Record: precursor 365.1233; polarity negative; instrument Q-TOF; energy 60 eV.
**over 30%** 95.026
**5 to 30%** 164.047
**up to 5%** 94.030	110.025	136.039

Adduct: [M-H]-
Candidate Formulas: C17H17F3N4O2 (+0.6 ppm), C11H20ClFN8O3 (-6.9 ppm), C19H20F2O5 (+7.4 ppm), C13H13F3N10 (+7.9 ppm); 99 CHNOPSFCl formulas within 10 ppm
Formula: C17H17F3N4O2
Fragments: 164.047 C7H6N3O2-
Smiles: C1CN(Cc2ccc(C(F)(F)F)cc2)CC1NC(=O)c1ccc(=O)[nH]n1
